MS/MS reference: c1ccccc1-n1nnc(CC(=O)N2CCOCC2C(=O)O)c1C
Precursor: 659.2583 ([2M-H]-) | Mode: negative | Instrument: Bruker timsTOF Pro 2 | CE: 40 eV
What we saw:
abundant (>30%) at m/z 130.050 [C5H8NO3-] / 329.126 [C16H17N4O4-].
less abundant (5-30%) at m/z 86.060 [C4H8NO-] / 144.083.
low abundance (<5%) at m/z 227.119.
CCS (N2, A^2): 240.9
